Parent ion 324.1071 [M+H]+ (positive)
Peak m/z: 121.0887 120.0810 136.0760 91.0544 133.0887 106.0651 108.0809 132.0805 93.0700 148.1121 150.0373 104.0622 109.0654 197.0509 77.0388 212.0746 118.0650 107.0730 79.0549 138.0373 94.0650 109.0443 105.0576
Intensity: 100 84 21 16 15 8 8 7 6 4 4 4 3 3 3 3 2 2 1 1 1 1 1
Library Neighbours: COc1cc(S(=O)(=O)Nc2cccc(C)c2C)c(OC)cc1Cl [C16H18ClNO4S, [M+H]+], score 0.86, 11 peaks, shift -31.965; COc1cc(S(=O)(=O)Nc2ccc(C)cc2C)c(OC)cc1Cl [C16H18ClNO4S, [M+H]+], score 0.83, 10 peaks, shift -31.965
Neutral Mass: 323.0991
Formula: C16H18FNO3S
Fragments: 121.0887 C8H11N+; 120.0810 C8H10N+; 91.0544 C7H7+
Groups: aniline nitrogen, sulfonamide, benzene ring, aryl fluoride
Smiles: Cc1ccc(N(C)S(=O)(=O)CCOc2ccc(F)cc2)cc1
Name: 2-(4-fluorophenoxy)-N-methyl-N-(4-methylphenyl)ethane-1-sulfonamide
Instrument: Bruker timsTOF Pro 2
Collision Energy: 40 eV
Ccs: 169.7
